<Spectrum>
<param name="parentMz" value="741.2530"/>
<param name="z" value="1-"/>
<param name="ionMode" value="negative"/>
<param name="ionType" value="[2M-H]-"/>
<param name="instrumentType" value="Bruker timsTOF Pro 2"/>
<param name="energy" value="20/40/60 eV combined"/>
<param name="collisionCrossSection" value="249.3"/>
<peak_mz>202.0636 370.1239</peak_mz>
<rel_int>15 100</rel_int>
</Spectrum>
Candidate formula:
C19H21N3O3S
Tentative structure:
CCc1cc2c(CSc3nnc(C4CC4)n3CC)cc(=O)oc2cc1O
